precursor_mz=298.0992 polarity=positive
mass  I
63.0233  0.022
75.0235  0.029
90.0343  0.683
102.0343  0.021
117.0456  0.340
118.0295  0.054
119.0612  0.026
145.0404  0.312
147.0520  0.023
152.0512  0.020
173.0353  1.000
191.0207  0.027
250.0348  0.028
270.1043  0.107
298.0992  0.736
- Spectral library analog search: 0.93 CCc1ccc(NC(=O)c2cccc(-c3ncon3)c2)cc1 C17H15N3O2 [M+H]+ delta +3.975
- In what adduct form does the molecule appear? [M+H]+
- Which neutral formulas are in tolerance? C16H12FN3O2 (+1.9 ppm), C15H17ClFNO2 (-4.2 ppm), C12H21Cl2NO3 (+7.0 ppm); 36 CHNOPSFCl formulas within 10 ppm
- Assigned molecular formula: C16H12FN3O2
- Which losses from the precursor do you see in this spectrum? CO (carbon monoxide) to 270.1043
- Structure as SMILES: Cc1ccc(F)cc1NC(=O)c1cccc(-c2ncon2)c1
- So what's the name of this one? N-(5-fluoro-2-methylphenyl)-3-(1,2,4-oxadiazol-3-yl)benzamide
- Instrument: Bruker timsTOF Pro 2
- Energy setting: stepped 20/40/60 eV
- CCS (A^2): 169.2
